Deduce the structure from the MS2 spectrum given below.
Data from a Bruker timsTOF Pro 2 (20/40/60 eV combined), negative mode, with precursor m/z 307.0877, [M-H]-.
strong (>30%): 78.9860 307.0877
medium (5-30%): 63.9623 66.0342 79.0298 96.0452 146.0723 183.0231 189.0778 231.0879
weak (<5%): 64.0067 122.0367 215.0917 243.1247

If [M-H]- is correct, the neutral compound is 307.0877 + 1.0073 = 308.0950 Da.
Searched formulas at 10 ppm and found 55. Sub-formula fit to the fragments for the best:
C13H16N4O3S +2.2 ppm, 100%
C11H21N2O4PS -3.2 ppm, 100%
C12H21ClN2O3S -3.8 ppm, 97%
Coverage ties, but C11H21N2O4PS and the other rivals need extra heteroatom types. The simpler C13H16N4O3S is right (+2.2 ppm; RDBE 8).
Can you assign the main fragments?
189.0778 C9H9N4O-, loss of C4H6O2S
146.0723 C8H8N3-, loss of C5H7NO3S
122.0367 C5H4N3O-, loss of C8H11NO2S
96.0452 C5H6NO-, loss of C8H9N3O2S
79.0298 C4H3N2-, loss of C9H12N2O3S
78.9860 CH3O2S-, loss of C12H12N4O
66.0342 C4H4N-, loss of C9H11N3O3S
63.9623 O2S-, loss of C13H15N4O
Explained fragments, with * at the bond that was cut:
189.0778 *NC(=O)c1cnn(C)c1-n1cccc1
146.0723 *c1cnn(C)c1-n1cccc1
122.0367 *NC(=O)c1cnn(C)c1*
79.0298 *c1cnn(C)c1*
Answer: C13H16N4O3S, S1(=O)(=O)CCC(NC(=O)c2cnn(C)c2-n2cccc2)C1
